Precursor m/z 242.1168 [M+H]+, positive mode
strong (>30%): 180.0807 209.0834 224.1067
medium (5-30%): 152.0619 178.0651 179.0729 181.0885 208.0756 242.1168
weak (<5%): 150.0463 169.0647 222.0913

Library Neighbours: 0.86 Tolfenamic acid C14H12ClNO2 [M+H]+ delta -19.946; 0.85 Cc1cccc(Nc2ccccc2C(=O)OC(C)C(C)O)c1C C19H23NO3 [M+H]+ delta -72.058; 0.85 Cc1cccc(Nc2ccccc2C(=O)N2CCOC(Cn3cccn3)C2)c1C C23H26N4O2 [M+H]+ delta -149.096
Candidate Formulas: C10H15F4NO (+2.3 ppm), C15H15NO2 (-3.1 ppm), C7H17ClFN5O (-4.3 ppm); 7 CHNOPSFCl formulas within 5 ppm
Formula: C15H15NO2
Fragments: 224.1067 C15H14NO+; 209.0834 C14H11NO+; 208.0756 C14H10NO+; 181.0885 C13H11N+; 180.0807 C13H10N+; 179.0729 C13H9N+; 178.0651 C13H8N+
Neutral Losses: H2O (water) to 224.1067
Rdbe: 9
Class: Benzene and substituted derivatives / Benzoic acids and derivatives
Smiles: Cc1cccc(Nc2ccccc2C(=O)O)c1C
Name: mefenamic acid
Instrument: Orbitrap ID-X, MSn scans merged into one pseudo-MS2
Collision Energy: NCE 15/20/40/60 merged
